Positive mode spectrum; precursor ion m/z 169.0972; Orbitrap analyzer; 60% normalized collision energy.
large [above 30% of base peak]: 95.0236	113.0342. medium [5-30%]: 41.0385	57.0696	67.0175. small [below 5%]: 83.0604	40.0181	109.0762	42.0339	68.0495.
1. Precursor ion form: [M+H]+
2. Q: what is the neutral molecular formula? C8H12N2O2
3. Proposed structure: CCC(C)n1ccc(C(=O)O)n1
